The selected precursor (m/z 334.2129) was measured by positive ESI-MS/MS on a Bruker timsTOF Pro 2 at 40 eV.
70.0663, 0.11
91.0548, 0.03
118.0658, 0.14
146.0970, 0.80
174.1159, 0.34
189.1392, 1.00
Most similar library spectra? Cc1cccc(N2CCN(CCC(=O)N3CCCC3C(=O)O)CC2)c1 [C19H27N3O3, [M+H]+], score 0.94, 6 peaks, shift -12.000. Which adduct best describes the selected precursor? [M+H]+. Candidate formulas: C11H27N9OS (-0.9 ppm), C18H27N3O3 (+1.1 ppm), C16H29F2N3S (+1.8 ppm), C13H27F4N3O2 (+5.1 ppm); 17 CHNOPSFCl formulas within 10 ppm. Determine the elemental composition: C18H27N3O3. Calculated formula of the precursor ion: C18H28N3O3+. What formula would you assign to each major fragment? 189.1392 C12H17N2+, 174.1159 C11H14N2+, 146.0970 C10H12N+. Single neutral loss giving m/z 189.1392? C6H11NO3. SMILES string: Cc1cccc(N2CCN(CCC(=O)N(C)CCC(=O)O)CC2)c1. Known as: 3-{N-methyl-3-[4-(3-methylphenyl)piperazin-1-yl]propanamido}propanoic acid.
